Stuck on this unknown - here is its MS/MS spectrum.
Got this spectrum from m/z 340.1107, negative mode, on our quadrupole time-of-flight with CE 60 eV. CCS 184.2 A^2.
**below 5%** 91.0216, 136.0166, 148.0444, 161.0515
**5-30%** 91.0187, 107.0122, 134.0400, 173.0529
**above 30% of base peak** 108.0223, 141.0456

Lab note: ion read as [M-H]-, so M = 340.1107 + 1.0073 = 341.1180 Da.
Formula: C18H16FN3O3, +1.2 ppm, RDBE 12 (one of 62 candidates at 10 ppm).
Fragment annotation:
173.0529 C10H6FN2-, loss of C8H9NO3
161.0515 C9H6FN2-, loss of C9H9NO3
141.0456 C9H5N2-, loss of C9H10FNO3
107.0122 C6H3O2-, loss of C12H12FN3O
91.0187 C6H3O-, loss of C12H12FN3O2
Structural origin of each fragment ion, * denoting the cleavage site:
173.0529 *c1cnn(-c2ccccc2F)c1C
161.0515 *c1cnn(-c2ccccc2F)c1*
107.0122 *Oc1cccc(*)c1O
91.0187 *c1cccc(*)c1O
Output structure COc1cccc(C(=O)Nc2cnn(-c3ccccc3F)c2C)c1O, formula C18H16FN3O3.
